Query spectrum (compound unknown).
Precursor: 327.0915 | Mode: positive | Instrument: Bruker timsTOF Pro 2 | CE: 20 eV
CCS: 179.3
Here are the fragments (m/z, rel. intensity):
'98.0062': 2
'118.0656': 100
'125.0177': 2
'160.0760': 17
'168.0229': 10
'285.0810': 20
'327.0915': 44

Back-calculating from [M+H]+, 327.0915 - 1.0073 yields a neutral mass of 326.0842 Da.
Elemental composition C16H14N4O2S (+1.5 ppm, RDBE 12), picked from 83 formulas within 10 ppm.
Reading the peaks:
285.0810 C14H13N4OS+, loss of ketene (C2H2O)
168.0229 C6H6N3OS+, loss of C10H9NO
160.0760 C10H10NO+, loss of C6H5N3OS
118.0656 C8H8N+, loss of C8H7N3O2S
Q: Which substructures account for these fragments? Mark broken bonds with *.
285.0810 *N1c2ccccc2CC1c1nc(Cc2cncs2)no1
168.0229 *c1nc(Cc2cncs2)no1
160.0760 *C1Cc2ccccc2N1C(C)=O
118.0656 *C1Cc2ccccc2N1*
It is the C16H14N4O2S compound drawn as c1cccc2c1N(C(C)=O)C(c1nc(Cc3cncs3)no1)C2.
Isomers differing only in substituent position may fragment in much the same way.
